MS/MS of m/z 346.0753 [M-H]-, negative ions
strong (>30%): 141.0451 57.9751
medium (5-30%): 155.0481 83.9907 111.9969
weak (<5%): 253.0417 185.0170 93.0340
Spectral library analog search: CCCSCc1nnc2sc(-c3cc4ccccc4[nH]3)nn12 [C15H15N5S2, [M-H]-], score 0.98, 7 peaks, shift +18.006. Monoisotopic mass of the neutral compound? 347.0841. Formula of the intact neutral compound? C18H13N5OS. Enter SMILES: c1ccc(OCc2nnc3sc(-c4cc5ccccc5[nH]4)nn23)cc1. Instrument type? Orbitrap ID-X. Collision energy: NCE 60%.
